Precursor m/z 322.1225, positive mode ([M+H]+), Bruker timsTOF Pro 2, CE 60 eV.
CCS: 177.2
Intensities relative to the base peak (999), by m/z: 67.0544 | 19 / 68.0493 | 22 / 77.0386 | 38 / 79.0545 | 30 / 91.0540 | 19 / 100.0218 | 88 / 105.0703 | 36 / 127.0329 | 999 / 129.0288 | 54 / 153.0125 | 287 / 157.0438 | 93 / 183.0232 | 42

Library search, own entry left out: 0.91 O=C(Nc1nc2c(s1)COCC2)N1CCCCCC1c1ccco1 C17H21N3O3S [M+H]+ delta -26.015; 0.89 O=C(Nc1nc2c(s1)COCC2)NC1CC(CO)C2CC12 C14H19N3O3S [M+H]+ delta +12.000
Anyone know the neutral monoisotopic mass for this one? 321.1147
Formula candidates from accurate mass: C15H19N3O3S (+1.6 ppm), C13H21FNO5P (+3.4 ppm), C14H24ClNO3S (-4.1 ppm), C7H15F4N7O3 (-6.3 ppm); 51 CHNOPSFCl formulas within 10 ppm
Provide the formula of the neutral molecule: C15H19N3O3S
Sum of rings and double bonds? 8
What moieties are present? urea; thiazole
Structure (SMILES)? O=C(NCC1CC2OC1C1CC21)Nc1nc2c(s1)COCC2
